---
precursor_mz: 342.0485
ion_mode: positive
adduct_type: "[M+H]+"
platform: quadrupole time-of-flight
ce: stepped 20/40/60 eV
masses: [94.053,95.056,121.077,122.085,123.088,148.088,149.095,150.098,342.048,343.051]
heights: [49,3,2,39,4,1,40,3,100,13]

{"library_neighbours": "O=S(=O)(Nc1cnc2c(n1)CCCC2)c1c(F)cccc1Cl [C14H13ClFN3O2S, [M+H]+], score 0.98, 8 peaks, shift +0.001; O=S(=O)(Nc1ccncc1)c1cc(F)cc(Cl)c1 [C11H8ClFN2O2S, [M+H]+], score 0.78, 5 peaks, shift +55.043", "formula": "C14H13ClFN3O2S", "fragments": "94.053 C5H6N2+", "smiles": "O=S(=O)(Nc1cnc2c(n1)CCCC2)c1cc(F)ccc1Cl"}
